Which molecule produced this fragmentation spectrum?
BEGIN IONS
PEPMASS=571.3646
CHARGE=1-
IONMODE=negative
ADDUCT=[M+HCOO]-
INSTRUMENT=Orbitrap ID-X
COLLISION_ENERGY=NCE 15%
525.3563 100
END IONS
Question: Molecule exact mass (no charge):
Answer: 526.3658
Question: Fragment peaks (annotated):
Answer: 525.3563 C33H49O5-
Question: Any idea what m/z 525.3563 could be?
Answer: C33H49O5-
Question: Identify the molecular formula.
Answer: C33H50O5
Question: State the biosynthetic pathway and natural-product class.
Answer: Terpenoids / Triterpenoids
Question: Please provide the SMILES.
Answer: C=C(CCC(C(=O)O)C1C(O)CC2(C)C3=CCC4C(C)(CCC(OC(C)=O)C4(C)C)C3=CCC12C)C(C)C
Question: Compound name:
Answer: dehydropachymic acid
Question: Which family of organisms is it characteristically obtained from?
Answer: Polyporaceae
